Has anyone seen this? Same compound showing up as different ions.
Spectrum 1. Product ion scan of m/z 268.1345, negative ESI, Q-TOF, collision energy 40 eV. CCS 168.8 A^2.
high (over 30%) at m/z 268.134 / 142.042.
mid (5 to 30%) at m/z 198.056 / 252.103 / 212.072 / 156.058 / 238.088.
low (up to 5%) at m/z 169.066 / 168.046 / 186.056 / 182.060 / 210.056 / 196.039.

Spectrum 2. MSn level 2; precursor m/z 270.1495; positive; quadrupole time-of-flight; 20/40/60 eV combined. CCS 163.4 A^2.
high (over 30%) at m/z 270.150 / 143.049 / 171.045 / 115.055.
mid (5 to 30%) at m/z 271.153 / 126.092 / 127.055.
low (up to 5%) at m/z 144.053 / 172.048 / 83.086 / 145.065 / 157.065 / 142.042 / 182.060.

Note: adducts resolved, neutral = 269.1418 from 268.1345 as [M-H]-, 269.1422 from 270.1495 as [M+H]+.
1. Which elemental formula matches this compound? C17H19NO2
2. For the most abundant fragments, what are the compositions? from the [M-H]- precursor, 252.103 C16H14NO2-, 212.072 C13H10NO2-, 198.056 C12H8NO2-, 156.058 C11H8O-, 142.042 C10H6O-
3. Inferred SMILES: c1ccc(C(=O)N2CCC(C)C2C)c2ccc(O)cc12
